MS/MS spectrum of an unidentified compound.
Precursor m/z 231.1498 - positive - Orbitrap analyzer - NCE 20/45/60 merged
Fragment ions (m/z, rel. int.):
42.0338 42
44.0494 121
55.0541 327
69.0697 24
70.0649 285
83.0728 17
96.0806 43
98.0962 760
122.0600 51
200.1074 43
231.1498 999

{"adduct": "[M+H]+", "formula": "C14H18N2O", "smiles": "CN1CCC(c2c[nH]c3ccc(O)cc23)CC1"}
